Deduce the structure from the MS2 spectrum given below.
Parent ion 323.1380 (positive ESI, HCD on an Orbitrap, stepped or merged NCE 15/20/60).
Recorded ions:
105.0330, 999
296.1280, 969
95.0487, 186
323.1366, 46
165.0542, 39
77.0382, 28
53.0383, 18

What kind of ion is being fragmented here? [M+H]+
Main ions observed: 296.1280 C18H18NO3+, 105.0330 C7H5O+, 95.0487 C6H7O+
Ion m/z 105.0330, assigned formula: C7H5O+
Which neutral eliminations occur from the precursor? CHN (hydrogen cyanide) to 296.1280
Proposed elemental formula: C19H18N2O3
From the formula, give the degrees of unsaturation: 12
Moieties: amide, methoxy, nitrile, benzene ring
Candidate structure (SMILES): COc1cc2c(cc1OC)C(C#N)N(C(=O)c1ccccc1)CC2
